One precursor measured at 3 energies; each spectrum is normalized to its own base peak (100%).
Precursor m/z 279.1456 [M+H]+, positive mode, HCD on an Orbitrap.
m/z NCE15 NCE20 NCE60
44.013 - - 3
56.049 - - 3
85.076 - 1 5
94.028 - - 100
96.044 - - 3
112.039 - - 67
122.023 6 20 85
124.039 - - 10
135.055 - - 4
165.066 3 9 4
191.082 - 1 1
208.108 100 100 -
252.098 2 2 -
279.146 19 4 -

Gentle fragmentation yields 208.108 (C10H14N3O2+) as the main ion, while stronger fragmentation makes 94.028 (C5H4NO+) the main ion.
formula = C13H18N4O3
smiles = CCNC(=O)N1CCN(C(=O)c2cncc(O)c2)CC1
